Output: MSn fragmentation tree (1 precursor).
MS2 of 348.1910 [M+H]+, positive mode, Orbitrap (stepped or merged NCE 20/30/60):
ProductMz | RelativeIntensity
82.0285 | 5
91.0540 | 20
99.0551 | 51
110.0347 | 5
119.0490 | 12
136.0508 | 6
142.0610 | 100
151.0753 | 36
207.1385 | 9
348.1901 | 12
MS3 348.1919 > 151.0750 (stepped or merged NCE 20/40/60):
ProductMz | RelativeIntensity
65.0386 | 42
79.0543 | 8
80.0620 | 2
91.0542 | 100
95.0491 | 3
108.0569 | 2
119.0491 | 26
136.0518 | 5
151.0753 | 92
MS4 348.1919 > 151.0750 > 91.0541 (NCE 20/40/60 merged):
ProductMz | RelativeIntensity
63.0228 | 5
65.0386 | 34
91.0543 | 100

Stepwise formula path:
C18H26N3O4+ -(C9H15N3O2)-> C9H11O2+ -(C2H4O2)-> C7H7+
formula: C18H25N3O4
smiles: CCCCOc1ccc(C(C)NC(=O)c2cc(=O)[nH]n2C)cc1OC
